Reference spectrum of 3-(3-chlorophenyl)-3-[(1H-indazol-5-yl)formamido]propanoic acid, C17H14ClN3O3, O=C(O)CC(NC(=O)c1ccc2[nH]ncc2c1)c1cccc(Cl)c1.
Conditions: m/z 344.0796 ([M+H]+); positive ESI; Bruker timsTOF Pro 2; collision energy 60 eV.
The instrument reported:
77.040   18 "C6H5+",
90.034   46,
92.050   8,
102.047   4 "C8H6+",
103.054   2 "C8H7+",
111.000   6 "C6H4Cl+",
113.016   13 "C6H6Cl+",
117.045   100 "C7H5N2+",
119.061   14 "C7H7N2+",
137.016   2 "C8H6Cl+",
138.011   2 "C7H5ClN+",
138.995   3,
140.027   3 "C7H7ClN+",
141.011   4,
145.041   62,
166.006   5 "C8H5ClNO+"
Ion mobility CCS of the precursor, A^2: 193.9
